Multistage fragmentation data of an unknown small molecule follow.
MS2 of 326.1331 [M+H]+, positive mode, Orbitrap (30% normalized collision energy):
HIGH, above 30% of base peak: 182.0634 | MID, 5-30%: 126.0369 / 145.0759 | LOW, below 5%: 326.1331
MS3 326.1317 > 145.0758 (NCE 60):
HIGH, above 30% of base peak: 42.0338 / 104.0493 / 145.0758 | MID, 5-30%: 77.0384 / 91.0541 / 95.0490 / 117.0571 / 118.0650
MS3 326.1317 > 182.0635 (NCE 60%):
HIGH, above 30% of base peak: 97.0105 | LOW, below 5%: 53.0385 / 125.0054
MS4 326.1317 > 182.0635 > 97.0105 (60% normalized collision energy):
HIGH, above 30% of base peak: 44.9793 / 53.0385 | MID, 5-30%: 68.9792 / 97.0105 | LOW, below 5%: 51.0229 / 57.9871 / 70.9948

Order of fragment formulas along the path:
C18H20N3OS+ -(C9H11NOS)-> C9H9N2+
C18H20N3OS+ -(C9H8N2)-> C9H12NOS+ -(C4H7NO)-> C5H5S+
Best-fit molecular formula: C18H19N3OS
Deduced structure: O=C(Cc1cccs1)NCCCn1ccnc1-c1ccccc1
